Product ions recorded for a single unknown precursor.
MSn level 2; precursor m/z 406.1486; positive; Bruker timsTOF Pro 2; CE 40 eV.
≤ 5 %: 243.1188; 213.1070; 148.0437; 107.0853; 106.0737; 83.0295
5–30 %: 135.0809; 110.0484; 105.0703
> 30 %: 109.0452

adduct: [M+H]+
neutral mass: 405.1410
precursor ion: C21H25FNO4S+
formula: C21H24FNO4S
smiles: c1(C)cccc(OCC(=O)N(Cc2ccccc2F)C2CCS(=O)(=O)C2)c1C
name: 2-(2,3-dimethylphenoxy)-N-(1,1-dioxo-1lambda6-thiolan-3-yl)-N-[(2-fluorophenyl)methyl]acetamide
